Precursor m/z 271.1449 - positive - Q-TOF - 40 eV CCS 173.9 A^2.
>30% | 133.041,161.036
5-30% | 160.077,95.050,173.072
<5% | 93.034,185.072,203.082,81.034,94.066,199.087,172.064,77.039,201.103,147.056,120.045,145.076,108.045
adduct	[M+H-CH3OH]+
formula	C17H22N2O3
smiles	COC(C)(c1nc(-c2ccc(OC(C)C)cc2)no1)C1CC1
